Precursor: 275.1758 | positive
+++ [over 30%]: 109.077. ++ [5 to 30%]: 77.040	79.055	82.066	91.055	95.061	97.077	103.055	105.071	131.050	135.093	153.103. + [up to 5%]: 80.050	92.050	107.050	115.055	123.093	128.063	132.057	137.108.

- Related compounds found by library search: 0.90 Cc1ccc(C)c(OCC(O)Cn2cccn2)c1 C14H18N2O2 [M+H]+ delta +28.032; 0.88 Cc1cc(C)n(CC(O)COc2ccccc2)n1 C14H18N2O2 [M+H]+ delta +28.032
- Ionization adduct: [M+H]+
- Monoisotopic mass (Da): 274.1681
- Formulas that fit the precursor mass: C9H22N8S (-1.1 ppm), C16H22N2O2 (+1.4 ppm), C14H27O3P (-4.6 ppm), C11H22F4N2O (+6.2 ppm); 8 CHNOPSFCl formulas within 10 ppm
- Which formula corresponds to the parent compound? C16H22N2O2
- Best-matching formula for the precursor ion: C16H23N2O2+
- Suggested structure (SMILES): c1(CC)cccc(OCC(O)Cn2nc(C)cc2C)c1
- Instrument: Bruker timsTOF Pro 2
- Energy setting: 60 eV
- CCS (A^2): 168.2
